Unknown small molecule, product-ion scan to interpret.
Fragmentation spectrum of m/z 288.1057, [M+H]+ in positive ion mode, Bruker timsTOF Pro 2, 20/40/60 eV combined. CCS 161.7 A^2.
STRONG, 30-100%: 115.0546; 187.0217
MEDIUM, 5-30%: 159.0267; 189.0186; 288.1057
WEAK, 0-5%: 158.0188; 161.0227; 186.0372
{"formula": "C16H17NO2S", "smiles": "O=C(NC1CCCOC1)c1cscc1-c1ccccc1"}
